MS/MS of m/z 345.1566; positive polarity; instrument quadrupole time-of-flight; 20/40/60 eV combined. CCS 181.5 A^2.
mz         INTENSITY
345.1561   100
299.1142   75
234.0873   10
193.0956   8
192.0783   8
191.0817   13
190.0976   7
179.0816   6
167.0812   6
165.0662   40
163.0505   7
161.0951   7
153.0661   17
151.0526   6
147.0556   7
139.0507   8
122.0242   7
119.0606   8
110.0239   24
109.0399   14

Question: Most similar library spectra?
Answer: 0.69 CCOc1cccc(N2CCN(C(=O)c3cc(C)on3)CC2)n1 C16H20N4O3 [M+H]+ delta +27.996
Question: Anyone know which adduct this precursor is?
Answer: [M+H]+
Question: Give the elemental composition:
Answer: C17H20N4O4
Question: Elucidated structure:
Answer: CCOC(=O)c1ccc(N2CCN(C(=O)c3cc(C)on3)CC2)nc1
